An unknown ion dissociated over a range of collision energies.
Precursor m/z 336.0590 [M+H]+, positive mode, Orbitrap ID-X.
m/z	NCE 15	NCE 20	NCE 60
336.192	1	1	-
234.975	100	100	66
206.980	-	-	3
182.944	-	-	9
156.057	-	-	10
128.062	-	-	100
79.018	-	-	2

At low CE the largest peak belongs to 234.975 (C11H8BrO+); by high CE, 128.062 (C10H8+) is largest.
Identify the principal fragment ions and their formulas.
234.975 C11H8BrO+; 128.062 C10H8+
What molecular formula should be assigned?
C16H18BrNO2
What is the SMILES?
Brc1ccc(-c2ccc(CNCC3CCCO3)o2)cc1
